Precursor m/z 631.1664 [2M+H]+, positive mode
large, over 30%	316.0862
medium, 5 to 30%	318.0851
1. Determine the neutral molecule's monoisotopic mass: 315.0790
2. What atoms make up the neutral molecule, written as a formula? C14H13N5O2S
3. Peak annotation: 316.0862 C14H14N5O2S+
4. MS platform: Bruker timsTOF Pro 2
5. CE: 20 eV
6. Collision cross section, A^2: 230.8
